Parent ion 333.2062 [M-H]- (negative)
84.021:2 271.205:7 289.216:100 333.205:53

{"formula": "C20H30O4", "fragments": "289.216 C19H29O2-; 271.205 C19H27O-", "instrument": "Orbitrap ID-X", "collision_energy": "merged NCE 20/30/60"}
